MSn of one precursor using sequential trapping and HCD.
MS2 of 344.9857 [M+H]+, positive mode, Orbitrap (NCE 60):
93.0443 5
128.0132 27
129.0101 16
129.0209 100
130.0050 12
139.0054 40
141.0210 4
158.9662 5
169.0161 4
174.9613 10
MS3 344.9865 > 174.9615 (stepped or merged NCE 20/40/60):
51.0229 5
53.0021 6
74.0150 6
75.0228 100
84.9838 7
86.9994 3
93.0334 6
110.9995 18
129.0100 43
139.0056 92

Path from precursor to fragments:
C13H11Cl2N2O3S+ -(C7H7ClN2O)-> C6H4ClO2S+
1. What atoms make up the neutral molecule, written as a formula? C13H10Cl2N2O3S
2. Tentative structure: O=C(CS(=O)(=O)c1ccc(Cl)cc1)Nc1ccc(Cl)cn1
3. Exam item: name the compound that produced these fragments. 2-[(4-chlorophenyl)sulfonyl]-N-(5-chloro-2-pyridinyl)acetamide
